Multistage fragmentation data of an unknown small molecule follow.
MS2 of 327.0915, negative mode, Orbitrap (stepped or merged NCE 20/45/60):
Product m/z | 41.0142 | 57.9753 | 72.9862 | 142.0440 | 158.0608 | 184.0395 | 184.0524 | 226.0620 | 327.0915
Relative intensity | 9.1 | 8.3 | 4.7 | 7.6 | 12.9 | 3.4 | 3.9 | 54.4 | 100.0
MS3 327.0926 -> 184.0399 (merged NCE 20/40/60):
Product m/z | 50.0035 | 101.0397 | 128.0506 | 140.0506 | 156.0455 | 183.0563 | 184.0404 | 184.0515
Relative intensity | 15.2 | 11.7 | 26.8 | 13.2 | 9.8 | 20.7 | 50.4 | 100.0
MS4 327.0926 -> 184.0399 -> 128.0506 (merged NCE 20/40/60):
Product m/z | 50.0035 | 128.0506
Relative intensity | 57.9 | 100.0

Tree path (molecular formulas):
C16H15N4O2S- -(C5H9N3S)-> C11H6NO2- -(C2O2)-> C9H6N-
{"adduct": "[M-H]-", "formula": "C16H16N4O2S", "smiles": "Cc1onc(-c2ccccc2)c1C(=O)Nc1nnc(C(C)C)s1"}
